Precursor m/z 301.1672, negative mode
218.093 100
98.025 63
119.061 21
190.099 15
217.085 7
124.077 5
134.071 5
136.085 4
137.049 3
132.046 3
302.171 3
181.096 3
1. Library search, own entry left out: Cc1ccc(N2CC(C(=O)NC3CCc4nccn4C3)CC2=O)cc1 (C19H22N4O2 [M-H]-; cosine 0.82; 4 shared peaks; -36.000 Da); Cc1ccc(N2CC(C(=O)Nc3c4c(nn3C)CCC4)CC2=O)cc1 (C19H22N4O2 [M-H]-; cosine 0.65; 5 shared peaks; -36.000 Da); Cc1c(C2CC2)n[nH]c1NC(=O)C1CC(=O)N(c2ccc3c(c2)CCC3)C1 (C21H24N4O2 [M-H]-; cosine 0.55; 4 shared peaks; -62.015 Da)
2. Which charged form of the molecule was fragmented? [M-H]-
3. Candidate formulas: C16H22N4O2 (+0.7 ppm), C9H22N10S (-1.6 ppm), C13H23FN4O3 (-3.1 ppm), C11H22F4N4O (+5.0 ppm); 17 CHNOPSFCl formulas within 10 ppm
4. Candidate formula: C16H22N4O2
5. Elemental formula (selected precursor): C16H21N4O2-
6. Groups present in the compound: amide, lactam, imidazole
7. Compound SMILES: O=C(NC1CCc2nccn2C1)C1CC(=O)N(CC2CC2)C1
8. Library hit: 1-(cyclopropylmethyl)-N-{5H,6H,7H,8H-imidazo[1,2-a]pyridin-6-yl}-5-oxopyrrolidine-3-carboxamide
9. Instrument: Bruker timsTOF Pro 2
10. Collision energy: 40 eV
11. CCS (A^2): 179.9
